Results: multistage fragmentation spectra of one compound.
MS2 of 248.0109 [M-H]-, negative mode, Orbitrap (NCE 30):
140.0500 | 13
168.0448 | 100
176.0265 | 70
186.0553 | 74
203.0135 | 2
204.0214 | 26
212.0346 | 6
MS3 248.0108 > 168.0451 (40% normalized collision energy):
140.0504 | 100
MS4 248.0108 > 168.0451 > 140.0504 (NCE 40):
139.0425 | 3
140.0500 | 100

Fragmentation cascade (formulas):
C12H7ClNO3- -(CHClO2)-> C11H6NO- -(CO)-> C10H6N-
formula	C12H8ClNO3
smiles	O=C(O)c1ccc(=O)n(-c2cccc(Cl)c2)c1
